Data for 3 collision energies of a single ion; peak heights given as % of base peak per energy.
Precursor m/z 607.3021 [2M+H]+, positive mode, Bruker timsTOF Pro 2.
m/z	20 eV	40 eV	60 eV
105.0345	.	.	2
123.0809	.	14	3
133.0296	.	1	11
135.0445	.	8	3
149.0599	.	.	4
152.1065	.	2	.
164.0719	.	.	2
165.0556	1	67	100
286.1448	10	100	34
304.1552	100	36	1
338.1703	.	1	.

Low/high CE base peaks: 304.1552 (C17H22NO4+) / 165.0556 (C9H9O3+).
Fragments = 304.1552 C17H22NO4+; 286.1448 C17H20NO3+; 165.0556 C9H9O3+; 133.0296 C8H5O2+; 123.0809 C8H11O+
Formula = C17H21NO4
Smiles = COc1ccc(CNC(=O)C2C3CCCCC32)cc1C(=O)O
